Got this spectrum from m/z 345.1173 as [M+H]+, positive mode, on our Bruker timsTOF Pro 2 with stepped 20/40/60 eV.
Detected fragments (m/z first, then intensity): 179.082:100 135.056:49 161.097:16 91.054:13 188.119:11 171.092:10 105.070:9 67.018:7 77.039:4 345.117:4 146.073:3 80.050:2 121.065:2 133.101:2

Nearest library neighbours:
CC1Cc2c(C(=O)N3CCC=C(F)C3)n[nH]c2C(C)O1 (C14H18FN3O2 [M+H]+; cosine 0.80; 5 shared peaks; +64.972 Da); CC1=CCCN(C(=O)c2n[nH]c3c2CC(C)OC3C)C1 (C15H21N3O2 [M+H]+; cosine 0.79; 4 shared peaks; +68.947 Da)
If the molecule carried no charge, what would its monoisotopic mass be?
344.1096
What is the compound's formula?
C14H15F3N4O3
Output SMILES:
CC1Cc2c(C(=O)NCc3cc(C(F)(F)F)no3)n[nH]c2C(C)O1
